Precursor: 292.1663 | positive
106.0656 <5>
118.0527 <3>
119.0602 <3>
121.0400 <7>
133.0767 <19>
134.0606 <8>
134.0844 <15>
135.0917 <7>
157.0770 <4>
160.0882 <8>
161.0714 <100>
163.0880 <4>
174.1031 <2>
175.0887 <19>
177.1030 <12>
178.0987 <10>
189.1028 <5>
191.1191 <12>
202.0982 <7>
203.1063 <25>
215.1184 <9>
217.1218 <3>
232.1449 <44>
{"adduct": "[M+H]+", "candidate_formulas": "C15H21N3O3 (+2.5 ppm), C10H22ClN7O (+5.5 ppm), C12H25N3O3S (-9.1 ppm), C10H19F2N7O (-9.9 ppm); 15 CHNOPSFCl formulas within 10 ppm", "formula": "C15H21N3O3", "precursor_ion": "C15H22N3O3+", "rdbe": "7", "smiles": "CCC(C)(NC(=O)c1ccc(NC2CC2)nc1)C(=O)OC", "instrument": "Bruker timsTOF Pro 2", "collision_energy": "40 eV", "ccs": "175.7"}
